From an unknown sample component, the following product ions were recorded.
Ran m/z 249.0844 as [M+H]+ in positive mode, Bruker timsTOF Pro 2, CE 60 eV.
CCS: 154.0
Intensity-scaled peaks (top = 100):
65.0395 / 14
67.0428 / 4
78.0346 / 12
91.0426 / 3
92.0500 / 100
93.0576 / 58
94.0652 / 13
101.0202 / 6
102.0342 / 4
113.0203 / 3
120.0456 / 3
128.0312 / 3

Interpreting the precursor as [M+H]+ gives M = 249.0844 - 1.0073, i.e. 248.0771 Da.
Mass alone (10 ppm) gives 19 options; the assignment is C13H10F2N2O, error +4.0 ppm, RDBE 9.
Assigned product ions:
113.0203 C6H3F2+, loss of C7H8N2O
102.0342 C7H4N+, loss of C6H7F2NO
94.0652 C6H8N+, loss of C7H3F2NO
93.0576 C6H7N+, loss of C7H4F2NO
92.0500 C6H6N+, loss of C7H5F2NO
Suggested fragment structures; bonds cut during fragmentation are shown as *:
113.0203 *c1cccc(F)c1F
94.0652 *c1cccnc1C
93.0576 *c1cccnc1C
92.0500 *c1cccnc1C
Here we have N-(2,3-difluorophenyl)-2-methylpyridine-3-carboxamide, C13H10F2N2O, whose SMILES is Cc1ncccc1C(=O)Nc1cccc(F)c1F.
